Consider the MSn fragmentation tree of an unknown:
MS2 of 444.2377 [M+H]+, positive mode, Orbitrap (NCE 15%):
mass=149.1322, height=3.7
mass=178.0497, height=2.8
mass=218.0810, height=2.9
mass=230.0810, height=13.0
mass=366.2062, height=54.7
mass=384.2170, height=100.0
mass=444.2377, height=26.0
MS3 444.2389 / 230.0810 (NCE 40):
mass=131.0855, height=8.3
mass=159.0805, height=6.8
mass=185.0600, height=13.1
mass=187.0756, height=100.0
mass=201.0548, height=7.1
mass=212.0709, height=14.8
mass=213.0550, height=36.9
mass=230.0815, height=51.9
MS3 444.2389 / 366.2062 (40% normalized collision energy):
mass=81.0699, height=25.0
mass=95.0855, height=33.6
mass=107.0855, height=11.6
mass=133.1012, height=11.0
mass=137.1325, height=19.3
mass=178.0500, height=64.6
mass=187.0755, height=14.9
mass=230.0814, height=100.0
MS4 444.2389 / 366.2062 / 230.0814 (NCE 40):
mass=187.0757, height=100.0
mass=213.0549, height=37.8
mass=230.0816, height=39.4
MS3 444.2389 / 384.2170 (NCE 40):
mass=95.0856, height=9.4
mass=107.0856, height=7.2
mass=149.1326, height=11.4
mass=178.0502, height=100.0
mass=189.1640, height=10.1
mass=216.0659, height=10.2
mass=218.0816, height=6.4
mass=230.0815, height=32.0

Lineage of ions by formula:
C25H34NO6+, minus C12H22O3 gives C13H12NO3+
C25H34NO6+, minus C2H6O3 gives C23H28NO3+, minus C10H16 gives C13H12NO3+
C25H34NO6+, minus C2H4O2 gives C23H30NO4+
1. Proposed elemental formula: C25H33NO6
2. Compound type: Isoindoles
3. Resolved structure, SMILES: CC(=O)OC1C(O)CC2(C)C(CCC(C)C23Cc2c(O)cc4c(c2O3)CNC4=O)C1(C)C
4. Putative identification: Chartarlactam K
